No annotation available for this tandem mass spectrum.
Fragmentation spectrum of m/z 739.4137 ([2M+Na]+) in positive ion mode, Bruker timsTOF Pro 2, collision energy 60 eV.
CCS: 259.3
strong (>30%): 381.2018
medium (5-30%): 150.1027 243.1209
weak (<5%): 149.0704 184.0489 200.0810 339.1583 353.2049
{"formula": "C18H26N6O2", "smiles": "Cc1c(-c2cc(CN3CCC4C(C3)NC(=O)N4C(C)C)on2)cnn1C"}
